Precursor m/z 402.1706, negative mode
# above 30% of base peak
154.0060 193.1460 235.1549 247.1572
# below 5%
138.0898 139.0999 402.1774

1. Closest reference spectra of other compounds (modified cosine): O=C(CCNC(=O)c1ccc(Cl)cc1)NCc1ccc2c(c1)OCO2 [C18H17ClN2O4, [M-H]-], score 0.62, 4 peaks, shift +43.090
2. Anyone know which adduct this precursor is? [M-H]-
3. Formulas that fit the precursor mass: C20H26ClN5O2 (+0.9 ppm), C12H30ClN7O4S (+2.5 ppm), C26H23F2NO (+7.7 ppm), C16H21F4N7O (+8.7 ppm); 97 CHNOPSFCl formulas within 10 ppm
4. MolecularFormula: C20H26ClN5O2
5. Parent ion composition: C20H25ClN5O2-
6. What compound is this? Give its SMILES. O=C(CCNC(=O)c1ccc(Cl)cc1)NCCCc1nnc2n1CCCCC2
7. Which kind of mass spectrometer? Bruker timsTOF Pro 2
8. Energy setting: 40 eV
9. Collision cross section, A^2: 195.6
